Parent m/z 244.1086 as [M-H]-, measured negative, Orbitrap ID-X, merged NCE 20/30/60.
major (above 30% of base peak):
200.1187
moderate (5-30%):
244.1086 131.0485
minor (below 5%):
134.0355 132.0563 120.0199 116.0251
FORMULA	C13H15N3O2
NAME	1-cyclopentyl-6-methyl-1H-pyrazolo[3,4-b]pyridine-4-carboxylic acid
SMILES	Cc1cc(C(=O)O)c2cnn(C3CCCC3)c2n1
